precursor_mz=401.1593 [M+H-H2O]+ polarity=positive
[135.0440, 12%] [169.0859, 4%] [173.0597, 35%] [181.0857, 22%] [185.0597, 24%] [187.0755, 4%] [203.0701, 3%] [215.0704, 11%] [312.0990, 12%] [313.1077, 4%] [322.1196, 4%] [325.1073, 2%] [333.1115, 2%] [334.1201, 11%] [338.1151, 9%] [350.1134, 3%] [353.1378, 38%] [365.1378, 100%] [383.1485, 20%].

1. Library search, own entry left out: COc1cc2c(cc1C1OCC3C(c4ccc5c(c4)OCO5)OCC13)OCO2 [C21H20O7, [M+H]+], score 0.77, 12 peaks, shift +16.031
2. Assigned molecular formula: C22H26O8
3. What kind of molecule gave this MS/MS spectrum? Lignans, neolignans and related compounds > Aryltetralin lignans
4. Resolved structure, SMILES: COc1cc(C2c3cc4c(cc3C(O)C(CO)C2CO)OCO4)cc(OC)c1OC
5. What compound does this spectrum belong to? Picropodophyllol
6. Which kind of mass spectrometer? Orbitrap ID-X
7. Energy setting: NCE 20%
